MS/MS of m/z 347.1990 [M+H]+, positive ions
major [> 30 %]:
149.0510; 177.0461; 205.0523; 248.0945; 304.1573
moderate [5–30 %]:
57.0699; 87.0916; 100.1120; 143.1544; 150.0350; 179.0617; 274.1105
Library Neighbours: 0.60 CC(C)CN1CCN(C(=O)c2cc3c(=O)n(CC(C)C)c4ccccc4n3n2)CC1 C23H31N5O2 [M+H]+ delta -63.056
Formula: C17H23FN6O
Precursor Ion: C17H24FN6O+
Fragments: 304.1573 C15H19FN5O+, 274.1105 C13H13FN5O+, 248.0945 C11H11FN5O+, 205.0523 C9H6FN4O+, 143.1544 C8H19N2+, 100.1120 C6H14N+, 87.0916 C4H11N2+, 57.0699 C4H9+
Rdbe: 9
Smiles: CC(C)CN1CCN(C(=O)c2n[nH]nc2Nc2ccccc2F)CC1
Instrument: Orbitrap ID-X
Collision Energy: 45% (normalized)
